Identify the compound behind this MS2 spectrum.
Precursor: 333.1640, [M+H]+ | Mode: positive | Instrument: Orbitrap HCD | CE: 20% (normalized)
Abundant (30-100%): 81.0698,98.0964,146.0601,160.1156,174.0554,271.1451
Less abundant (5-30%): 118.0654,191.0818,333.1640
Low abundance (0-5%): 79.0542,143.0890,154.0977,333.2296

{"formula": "C18H24N2O2S", "smiles": "CCSC1CCCCN(C(=O)CN2C(=O)Cc3ccccc32)C1"}
